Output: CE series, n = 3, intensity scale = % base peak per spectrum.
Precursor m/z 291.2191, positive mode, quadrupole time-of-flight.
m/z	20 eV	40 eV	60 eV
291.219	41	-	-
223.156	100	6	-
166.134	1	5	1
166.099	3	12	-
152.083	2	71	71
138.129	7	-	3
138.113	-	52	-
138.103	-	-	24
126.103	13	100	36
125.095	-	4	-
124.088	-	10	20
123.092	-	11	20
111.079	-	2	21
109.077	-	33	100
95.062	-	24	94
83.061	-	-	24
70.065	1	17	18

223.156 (C11H19N4O+) rules the low-energy spectrum, and 109.077 (C6H9N2+) rules the high-energy one.
{"adduct": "[M+H]+", "fragments": "223.156 C11H19N4O+, 166.099 C8H12N3O+, 152.083 C7H10N3O+, 138.103 C7H12N3+, 126.103 C6H12N3+, 124.088 C6H10N3+, 123.092 C7H11N2+, 111.079 C7H11O+", "formula": "C16H26N4O", "smiles": "Cc1nn(C)c(C)c1NC(=O)CN(C1CCCC1)C1CC1"}
